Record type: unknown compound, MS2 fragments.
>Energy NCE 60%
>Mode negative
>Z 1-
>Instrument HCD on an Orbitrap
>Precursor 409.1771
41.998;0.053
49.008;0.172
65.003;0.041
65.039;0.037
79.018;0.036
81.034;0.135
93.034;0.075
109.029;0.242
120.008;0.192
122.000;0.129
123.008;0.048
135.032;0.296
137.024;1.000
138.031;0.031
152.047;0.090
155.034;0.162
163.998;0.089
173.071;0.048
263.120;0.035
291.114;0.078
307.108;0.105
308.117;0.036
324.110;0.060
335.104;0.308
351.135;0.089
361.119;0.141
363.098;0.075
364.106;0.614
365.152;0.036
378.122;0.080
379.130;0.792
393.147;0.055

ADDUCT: [M-H]-
FORMULA: C23H26N2O5
RDBE: 12
GROUPS: amide; methoxy; benzene ring
SMILES: C(=O)(C1CC1)N1CCCc2ccc(NC(=O)c3cc(OC)c(OC)c(OC)c3)cc21
